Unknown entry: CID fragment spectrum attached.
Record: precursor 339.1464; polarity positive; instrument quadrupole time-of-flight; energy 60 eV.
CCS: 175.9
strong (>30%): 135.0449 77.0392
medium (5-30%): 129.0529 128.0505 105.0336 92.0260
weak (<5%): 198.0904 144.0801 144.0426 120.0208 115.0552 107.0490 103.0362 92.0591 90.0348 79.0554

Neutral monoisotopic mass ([M+H]+): 339.1464 - 1.0073 = 338.1391 Da
Entry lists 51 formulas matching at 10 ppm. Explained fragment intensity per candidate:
C15H19FN4O4 +0.3 ppm, 100%
C16H23N2O4P -1.2 ppm, 100%
C18H18N4O3 +3.6 ppm, 100%
Tied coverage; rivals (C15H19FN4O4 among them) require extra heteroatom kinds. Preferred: C18H18N4O3, +3.6 ppm, RDBE 12.
So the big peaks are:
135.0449 C8H7O2+, loss of C10H12N4O; methylenedioxybenzyl or methoxybenzoyl
128.0505 C9H6N+, loss of C9H13N3O3
105.0336 C7H5O+, loss of C11H14N4O2; benzoyl
92.0260 C4H2N3+, loss of C14H17NO3
79.0554 C6H7+, loss of C12H12N4O3
77.0392 C6H5+, loss of C12H14N4O3; phenyl
Result: 2-methoxy-N-{3-[2-(1H-1,2,4-triazol-1-yl)ethoxy]phenyl}benzamide | C18H18N4O3 | COc1ccccc1C(=O)Nc1cccc(OCCn2cncn2)c1
